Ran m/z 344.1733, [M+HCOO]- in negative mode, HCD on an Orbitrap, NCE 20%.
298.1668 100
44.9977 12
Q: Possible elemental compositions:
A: C16H21N5O (+1.6 ppm), C14H26N3O2P (-3.9 ppm), C15H26ClN3O (-4.5 ppm); 8 CHNOPSFCl formulas within 5 ppm
Q: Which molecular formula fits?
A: C16H21N5O
Q: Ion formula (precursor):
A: C17H22N5O3-
Q: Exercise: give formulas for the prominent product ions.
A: 298.1668 C16H20N5O-
Q: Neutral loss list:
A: CH2O2 (formic acid from the adduct) to 298.1668
Q: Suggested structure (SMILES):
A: Cc1cc(NC(=O)N2CCC(Cc3cnn(C)c3)C2)ccn1
